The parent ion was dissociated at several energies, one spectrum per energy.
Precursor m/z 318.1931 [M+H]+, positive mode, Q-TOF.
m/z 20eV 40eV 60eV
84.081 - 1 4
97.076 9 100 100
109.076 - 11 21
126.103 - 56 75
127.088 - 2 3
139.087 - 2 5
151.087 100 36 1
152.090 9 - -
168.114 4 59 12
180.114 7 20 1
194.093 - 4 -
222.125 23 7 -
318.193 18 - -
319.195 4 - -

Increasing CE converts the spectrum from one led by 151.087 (C8H11N2O+) to one led by 97.076 (C5H9N2+).
Peak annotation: 222.125 C11H16N3O2+, 180.114 C9H14N3O+, 168.114 C8H14N3O+, 151.087 C8H11N2O+, 126.103 C6H12N3+, 109.076 C6H9N2+, 97.076 C5H9N2+. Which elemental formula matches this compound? C16H23N5O2. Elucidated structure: Cc1cc(C)n(CCC(=O)N2CCCC(c3noc(C)n3)C2)n1.
